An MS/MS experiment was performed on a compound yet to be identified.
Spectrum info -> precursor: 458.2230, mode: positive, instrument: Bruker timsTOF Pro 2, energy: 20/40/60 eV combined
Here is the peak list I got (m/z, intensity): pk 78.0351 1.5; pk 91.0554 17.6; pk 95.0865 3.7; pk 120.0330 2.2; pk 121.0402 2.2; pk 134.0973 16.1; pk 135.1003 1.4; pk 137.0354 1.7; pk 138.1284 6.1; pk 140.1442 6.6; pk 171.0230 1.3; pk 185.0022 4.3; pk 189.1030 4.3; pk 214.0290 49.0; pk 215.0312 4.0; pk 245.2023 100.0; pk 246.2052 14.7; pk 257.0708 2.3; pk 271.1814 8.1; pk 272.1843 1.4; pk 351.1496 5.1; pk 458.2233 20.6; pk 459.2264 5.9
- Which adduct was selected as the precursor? [M+H]+
- What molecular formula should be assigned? C23H31N5O3S
- Proposed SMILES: CNS(=O)(=O)c1ccc(NC(=O)N2CCN(Cc3ccccc3)C3(CCCCC3)C2)nc1
